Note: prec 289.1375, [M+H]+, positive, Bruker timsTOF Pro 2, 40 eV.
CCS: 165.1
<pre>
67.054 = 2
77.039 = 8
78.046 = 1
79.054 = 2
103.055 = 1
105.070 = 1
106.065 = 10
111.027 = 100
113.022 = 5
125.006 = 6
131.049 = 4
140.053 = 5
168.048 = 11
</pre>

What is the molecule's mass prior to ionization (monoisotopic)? 288.1296. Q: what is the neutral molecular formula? C16H20N2OS. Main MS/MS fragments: 168.048 C8H10NOS+; 140.053 C7H10NS+; 111.027 C6H7S+; 106.065 C7H8N+; 77.039 C6H5+. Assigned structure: CN(CCc1cccs1)C(=O)CC(N)c1ccccc1. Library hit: 3-amino-N-methyl-3-phenyl-N-[2-(thiophen-2-yl)ethyl]propanamide.
